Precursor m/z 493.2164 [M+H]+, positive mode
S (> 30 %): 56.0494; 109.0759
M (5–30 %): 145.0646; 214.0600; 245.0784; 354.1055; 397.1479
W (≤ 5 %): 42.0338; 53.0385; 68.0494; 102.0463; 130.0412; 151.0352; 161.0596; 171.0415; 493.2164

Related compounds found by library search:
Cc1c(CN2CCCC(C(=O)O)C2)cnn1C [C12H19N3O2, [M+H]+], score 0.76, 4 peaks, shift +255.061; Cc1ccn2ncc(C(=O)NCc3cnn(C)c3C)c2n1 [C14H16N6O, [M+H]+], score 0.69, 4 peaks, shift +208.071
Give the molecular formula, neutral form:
C23H27F3N6O3
Deduced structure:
COc1ccc(C2CC(C(F)(F)F)n3ncc(C(=O)N(C)Cc4cnn(C)c4C)c3N2)cc1OC
Which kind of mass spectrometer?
Orbitrap ID-X, MSn scans merged into one pseudo-MS2
Collision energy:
stepped or merged NCE 15/20/40/60
